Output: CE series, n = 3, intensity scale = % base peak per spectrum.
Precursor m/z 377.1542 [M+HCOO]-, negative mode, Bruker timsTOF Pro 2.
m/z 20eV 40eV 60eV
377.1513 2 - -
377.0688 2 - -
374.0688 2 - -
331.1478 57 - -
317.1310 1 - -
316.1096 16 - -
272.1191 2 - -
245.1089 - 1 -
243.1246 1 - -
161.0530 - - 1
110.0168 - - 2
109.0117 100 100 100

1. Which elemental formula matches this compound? C18H24N2O2S
2. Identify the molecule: 1-cyclopropanecarbonyl-N-[2-(phenylsulfanyl)ethyl]piperidine-3-carboxamide
3. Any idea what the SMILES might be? C1C(C(=O)NCCSc2ccccc2)CCCN1C(=O)C1CC1
